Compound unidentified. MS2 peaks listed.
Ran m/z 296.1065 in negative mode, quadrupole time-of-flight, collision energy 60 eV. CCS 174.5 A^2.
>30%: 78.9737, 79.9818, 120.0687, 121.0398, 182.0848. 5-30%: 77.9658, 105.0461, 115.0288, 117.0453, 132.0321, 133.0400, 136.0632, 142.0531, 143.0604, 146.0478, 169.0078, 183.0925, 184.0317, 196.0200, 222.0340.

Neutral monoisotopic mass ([M-H]-): 296.1065 + 1.0073 = 297.1138 Da
Formula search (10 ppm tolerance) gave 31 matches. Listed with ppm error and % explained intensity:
C13H19N3O3S -3.2 ppm, 88%
C11H13F2N7O -4.0 ppm, 72%
C9H18F2N5O2P -9.6 ppm, 76%
Most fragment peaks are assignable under C13H19N3O3S, so it is kept (-3.2 ppm, RDBE 6).
Peak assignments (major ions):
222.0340 C9H8N3O2S-, loss of C4H10O
183.0925 C12H11N2-, loss of CH7NO3S
169.0078 C6H5N2O2S-, loss of C7H13NO
146.0478 C8H6N2O-, loss of C5H12NO2S
143.0604 C9H7N2-, loss of C4H11NO3S
117.0453 C7H5N2-, loss of C6H13NO3S
79.9818 H2NO2S-, loss of C13H16N2O
78.9737 HNO2S-, loss of C13H17N2O
77.9658 NO2S-, loss of C13H18N2O
Here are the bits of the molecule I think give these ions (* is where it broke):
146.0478 *C(=O)Nc1cc(*)ccc1NC
117.0453 *Nc1cc(*)ccc1NC
79.9818 *S(N)(=O)=O
78.9737 *S(N)(=O)=O
Identified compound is (1S)-2,2-dimethyl-N-[2-(methylamino)-5-sulfamoylphenyl]cyclopropane-1-carboxamide; C13H19N3O3S; c1(NC(=O)C2CC2(C)C)cc(S(N)(=O)=O)ccc1NC
